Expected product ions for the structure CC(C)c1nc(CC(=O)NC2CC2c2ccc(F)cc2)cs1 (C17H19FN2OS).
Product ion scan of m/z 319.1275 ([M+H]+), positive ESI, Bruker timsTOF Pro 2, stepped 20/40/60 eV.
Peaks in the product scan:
#Ion m/z	Intensity
70.996	17
109.045	21
115.055	22
133.045	12
135.061	45
140.053	100
152.087	30
168.048	47
197.075	4
301.118	3
319.128	50
